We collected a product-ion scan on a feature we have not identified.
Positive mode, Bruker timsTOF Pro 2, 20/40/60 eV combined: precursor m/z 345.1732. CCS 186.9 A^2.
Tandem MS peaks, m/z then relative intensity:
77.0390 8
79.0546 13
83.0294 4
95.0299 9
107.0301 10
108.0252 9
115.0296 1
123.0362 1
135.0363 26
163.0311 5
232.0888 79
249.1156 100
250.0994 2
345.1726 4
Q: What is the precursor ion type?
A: [M+H]+
Q: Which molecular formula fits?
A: C18H21FN4O2
Q: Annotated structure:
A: CC(C)c1nc(C(=O)NC2C=CC(CO)C2)nn1-c1cccc(F)c1
